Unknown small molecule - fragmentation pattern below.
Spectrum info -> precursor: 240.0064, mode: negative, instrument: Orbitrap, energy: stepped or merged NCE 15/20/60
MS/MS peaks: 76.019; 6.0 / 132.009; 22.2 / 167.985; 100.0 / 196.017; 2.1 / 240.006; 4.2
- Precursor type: [M-H]-
- Neutral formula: C10H8ClNO4
- Substructures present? carboxylic acid, benzene ring, aryl chloride
- Resolved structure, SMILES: O=C(O)CCn1c(=O)oc2cc(Cl)ccc21
